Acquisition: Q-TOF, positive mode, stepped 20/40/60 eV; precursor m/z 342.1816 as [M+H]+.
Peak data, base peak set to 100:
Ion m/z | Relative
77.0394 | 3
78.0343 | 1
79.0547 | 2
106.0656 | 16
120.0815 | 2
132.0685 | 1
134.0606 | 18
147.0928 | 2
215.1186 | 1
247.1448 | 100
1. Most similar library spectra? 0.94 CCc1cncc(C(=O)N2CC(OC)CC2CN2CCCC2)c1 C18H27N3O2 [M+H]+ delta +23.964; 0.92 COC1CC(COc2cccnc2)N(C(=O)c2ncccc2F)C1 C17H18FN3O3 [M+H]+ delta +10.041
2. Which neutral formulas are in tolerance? C19H23N3O3 (+1.1 ppm), C13H29Cl2N5O (-1.7 ppm), C9H21F2N9O3 (+2.3 ppm), C16H27ClF3NO (+2.9 ppm), C13H25F2N3O5 (-5.6 ppm); 42 CHNOPSFCl formulas within 10 ppm
3. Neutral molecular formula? C19H23N3O3
4. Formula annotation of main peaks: 247.1448 C14H19N2O2+, 134.0606 C8H8NO+, 106.0656 C7H8N+
5. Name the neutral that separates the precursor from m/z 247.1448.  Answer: C5H5NO
6. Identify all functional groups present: amide, methoxy, pyridine, pyrrolidine
7. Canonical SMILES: C1C(OC)CN(C(=O)c2cncc(CC)c2)C1COc1cccnc1
